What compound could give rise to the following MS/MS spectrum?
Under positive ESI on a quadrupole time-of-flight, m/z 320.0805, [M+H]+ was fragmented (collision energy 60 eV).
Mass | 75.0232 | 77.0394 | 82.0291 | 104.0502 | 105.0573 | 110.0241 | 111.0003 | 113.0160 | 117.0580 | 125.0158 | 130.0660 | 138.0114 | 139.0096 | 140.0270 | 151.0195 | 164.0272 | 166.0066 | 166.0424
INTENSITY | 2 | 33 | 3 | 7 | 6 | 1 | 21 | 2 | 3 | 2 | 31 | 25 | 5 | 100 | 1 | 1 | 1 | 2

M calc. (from [M+H]+): 320.0805 - 1.0073 = 319.0732 Da
Mass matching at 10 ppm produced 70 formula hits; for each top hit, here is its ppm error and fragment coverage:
C11H15FN3O5P -0.4 ppm, 96%
C12H15ClFN3O4 -0.9 ppm, 96%
C15H14ClN3O3 +2.7 ppm, 96%
C14H14N3O4P +3.2 ppm, 96%
Tie-break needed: C15H14ClN3O3 = C14H14N3O4P on fragment coverage. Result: C15H14ClN3O3 (+2.7 ppm, RDBE 10).
Fragment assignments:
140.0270 C7H7ClN+, loss of C8H8N2O3
138.0114 C7H5ClN+, loss of C8H10N2O3
130.0660 C9H8N+, loss of C6H7ClN2O3
111.0003 C6H4Cl+, loss of C9H11N3O3
105.0573 C7H7N+, loss of C8H8ClN2O3
104.0502 C7H6N+, loss of C8H9ClN2O3
77.0394 C6H5+, loss of C9H10ClN3O3; phenyl
Parts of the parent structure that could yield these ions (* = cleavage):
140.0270 *CN(*)c1ccccc1Cl
138.0114 *CN(*)c1ccccc1Cl
111.0003 *c1ccccc1Cl
77.0394 *c1ccccc1*
The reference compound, N(C(=O)c1cc(C)no1)C1CCN(c2ccccc2Cl)C1=O, has the formula C15H14ClN3O3.
WARNING: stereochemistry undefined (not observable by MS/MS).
